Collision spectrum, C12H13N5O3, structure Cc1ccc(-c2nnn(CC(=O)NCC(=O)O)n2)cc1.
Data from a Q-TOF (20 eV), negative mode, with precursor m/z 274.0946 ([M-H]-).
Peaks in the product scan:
274.0945 29 C12H12N5O3-
202.0982 15
199.0630 18 C10H7N4O-
161.0726 14
159.0674 100 C8H7N4-
149.0718 31
132.0823 25
131.0619 31
Ion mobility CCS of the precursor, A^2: 172.1
